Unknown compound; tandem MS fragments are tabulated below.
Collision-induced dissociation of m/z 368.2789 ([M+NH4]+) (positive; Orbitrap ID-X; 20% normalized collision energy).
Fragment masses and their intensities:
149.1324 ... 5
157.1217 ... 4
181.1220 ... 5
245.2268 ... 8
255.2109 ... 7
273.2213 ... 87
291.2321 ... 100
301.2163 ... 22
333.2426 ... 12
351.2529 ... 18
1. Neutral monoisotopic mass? 350.2457
2. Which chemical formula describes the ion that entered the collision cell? C21H38NO4+
3. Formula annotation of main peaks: 351.2529 C21H35O4+; 333.2426 C21H33O3+; 301.2163 C20H29O2+; 291.2321 C19H31O2+; 273.2213 C19H29O+
4. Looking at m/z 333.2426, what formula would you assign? C21H33O3+
5. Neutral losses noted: H3N (ammonia from the adduct) to 351.2529
6. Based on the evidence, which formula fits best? C21H34O4
7. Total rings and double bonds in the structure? 5
8. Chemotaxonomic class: Diterpenoids
9. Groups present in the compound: carboxylic acid, ester, methoxy
10. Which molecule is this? 1-Naphthalenepentanoic acid, decahydro-5-(methoxycarbonyl)-beta,5,8a-trimethyl-2-methylene-
11. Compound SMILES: C=C1CCC2C(C)(C(=O)OC)CCCC2(C)C1CCC(C)CC(=O)O
